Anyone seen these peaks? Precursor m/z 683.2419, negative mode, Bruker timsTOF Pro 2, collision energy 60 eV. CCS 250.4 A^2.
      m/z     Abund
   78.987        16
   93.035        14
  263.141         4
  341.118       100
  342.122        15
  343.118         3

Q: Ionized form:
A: [2M-H]-
Q: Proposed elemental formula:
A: C15H22N2O5S
Q: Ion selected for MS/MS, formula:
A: C30H43N4O10S2-
Q: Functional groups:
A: carboxylic acid, tertiary amine, sulfonamide, benzene ring, piperazine
Q: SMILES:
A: CC1CN(CCOc2cccc(C(=O)O)c2)CCN1S(C)(=O)=O
